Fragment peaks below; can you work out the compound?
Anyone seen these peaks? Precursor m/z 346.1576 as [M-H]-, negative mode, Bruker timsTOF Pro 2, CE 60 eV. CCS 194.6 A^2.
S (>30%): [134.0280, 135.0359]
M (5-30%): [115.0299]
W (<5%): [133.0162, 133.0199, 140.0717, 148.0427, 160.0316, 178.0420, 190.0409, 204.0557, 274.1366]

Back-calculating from [M-H]-, 346.1576 + 1.0073 yields a neutral mass of 347.1649 Da.
Accurate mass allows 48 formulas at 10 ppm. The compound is C18H22FN3O3 (+1.0 ppm, 9 rings plus double bonds).
Main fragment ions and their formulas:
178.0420 C8H5FN3O-, loss of C10H16O2
135.0359 C7H4FN2-, loss of C11H17NO3
115.0299 C7H3N2-, loss of C11H18FNO3
Q: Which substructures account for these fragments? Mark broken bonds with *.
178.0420 *N(*)C(=O)c1cc(F)cc2[nH]cnc12
135.0359 *c1cc(F)cc2[nH]cnc12
115.0299 *c1cc(*)c2nc[nH]c2c1
Pretty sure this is ethyl 1-(6-fluoro-1H-1,3-benzodiazole-4-carbonyl)-3-(propan-2-yl)pyrrolidine-3-carboxylate, C18H22FN3O3, SMILES CCOC(=O)C1(C(C)C)CCN(C(=O)c2cc(F)cc3[nH]cnc23)C1.
